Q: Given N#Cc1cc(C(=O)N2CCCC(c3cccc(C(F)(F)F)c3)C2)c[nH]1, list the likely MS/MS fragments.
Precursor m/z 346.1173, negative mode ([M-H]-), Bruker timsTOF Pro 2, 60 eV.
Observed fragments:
abundant (>30%)	90.0223 [C5H2N2-]; 91.0305 [C5H3N2-]
less abundant (5-30%)	118.0173 [C6H2N2O-]; 146.0361 [C7H4N3O-]; 160.0516 [C8H6N3O-]
low abundance (<5%)	116.0250 [C6H2N3-]; 119.0256 [C6H3N2O-]; 148.0524 [C7H6N3O-]; 159.0424 [C8H6F3-]; 346.1169 [C18H15F3N3O-]
CCS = 184.2
